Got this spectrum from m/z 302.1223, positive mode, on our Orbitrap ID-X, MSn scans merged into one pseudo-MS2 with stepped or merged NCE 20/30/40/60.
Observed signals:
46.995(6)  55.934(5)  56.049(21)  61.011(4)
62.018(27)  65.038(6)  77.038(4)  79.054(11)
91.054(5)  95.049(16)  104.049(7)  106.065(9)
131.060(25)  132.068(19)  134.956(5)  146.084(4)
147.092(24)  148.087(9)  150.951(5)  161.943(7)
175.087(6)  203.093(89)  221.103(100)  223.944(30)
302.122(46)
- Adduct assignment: [M+H]+
- Which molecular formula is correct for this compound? C12H14F3N5O
- Translate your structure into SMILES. Cc1nn(C)c(C)c1-c1cc(C(=O)NCC(F)(F)F)[nH]n1
